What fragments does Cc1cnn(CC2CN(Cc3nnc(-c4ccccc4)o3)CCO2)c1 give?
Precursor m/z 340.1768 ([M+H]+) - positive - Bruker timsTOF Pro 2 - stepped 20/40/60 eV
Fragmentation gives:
- high (over 30%): 112.076 [C6H10NO+]	194.129 [C10H16N3O+]	340.177 [C18H22N5O2+]
- mid (5 to 30%): 95.061 [C5H7N2+]	121.076 [C7H9N2+]	139.087 [C7H11N2O+]
- low (up to 5%): 70.066 [C4H8N+]	82.066 [C5H8N+]	84.081 [C5H10N+]	94.065 [C6H8N+]	109.076 [C6H9N2+]	123.092 [C7H11N2+]	151.087 [C8H11N2O+]
